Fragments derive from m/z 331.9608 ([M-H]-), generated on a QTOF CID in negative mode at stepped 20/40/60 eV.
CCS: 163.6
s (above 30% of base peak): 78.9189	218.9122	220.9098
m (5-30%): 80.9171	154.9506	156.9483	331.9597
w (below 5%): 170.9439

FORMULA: C11H12BrNO4S
FRAGMENTS: 218.9122 C6H4BrO2S-; 154.9506 C6H4Br-; 78.9189 Br-
DIAGNOSTIC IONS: 78.9189 = bromide
RDBE: 6
SMILES: O=C(O)C1CCCN1S(=O)(=O)c1ccc(Br)cc1
